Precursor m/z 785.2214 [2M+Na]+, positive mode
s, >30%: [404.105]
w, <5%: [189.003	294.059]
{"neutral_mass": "381.1159", "formula": "C17H20FN3O4S", "instrument": "Bruker timsTOF Pro 2", "collision_energy": "stepped 20/40/60 eV", "ccs": "277.1"}
